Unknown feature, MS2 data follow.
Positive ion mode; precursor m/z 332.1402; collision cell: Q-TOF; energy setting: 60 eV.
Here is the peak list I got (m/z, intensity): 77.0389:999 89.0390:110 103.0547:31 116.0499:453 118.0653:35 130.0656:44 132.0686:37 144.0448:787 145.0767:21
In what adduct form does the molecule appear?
[M+H]+
Mass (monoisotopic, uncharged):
331.1321
Formula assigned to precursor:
C20H18N3O2+
Formula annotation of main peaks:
144.0448 C9H6NO+; 132.0686 C8H8N2+; 130.0656 C9H8N+; 118.0653 C8H8N+; 116.0499 C8H6N+; 77.0389 C6H5+
Which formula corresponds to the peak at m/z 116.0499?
C8H6N+
Seeing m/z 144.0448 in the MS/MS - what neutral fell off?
C11H12N2O
Any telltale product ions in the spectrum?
77.0389 = phenyl
Formula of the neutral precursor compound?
C20H17N3O2
What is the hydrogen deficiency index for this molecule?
14
What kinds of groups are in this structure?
amide; benzene ring; indole
Write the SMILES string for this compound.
c12cc(NC(=O)c3c(-c4ccccc4)noc3C)ccc1[nH]c(C)c2
